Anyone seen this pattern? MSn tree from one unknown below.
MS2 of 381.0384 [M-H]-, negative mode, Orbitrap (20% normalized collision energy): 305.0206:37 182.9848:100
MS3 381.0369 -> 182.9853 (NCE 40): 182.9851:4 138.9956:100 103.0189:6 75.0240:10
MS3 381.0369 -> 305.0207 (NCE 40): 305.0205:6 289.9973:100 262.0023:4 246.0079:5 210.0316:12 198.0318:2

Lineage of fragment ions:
C17H14ClO8- -(C9H10O5)-> C8H4ClO3-
C17H14ClO8- -(C2H4O3)-> C15H10ClO5-
Which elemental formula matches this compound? C17H15ClO8
Likely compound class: Benzene and substituted derivatives / Diphenylethers
Predicted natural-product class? Polyketides / Diphenyl ethers (DPEs) / Fungal DPEs
Which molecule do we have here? Isodihydromaldoxin
Candidate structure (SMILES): COC(=O)c1cc(O)cc(OC)c1Oc1cc(C)c(Cl)c(O)c1C(=O)O
Literature-reported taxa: Aspergillus flavipes
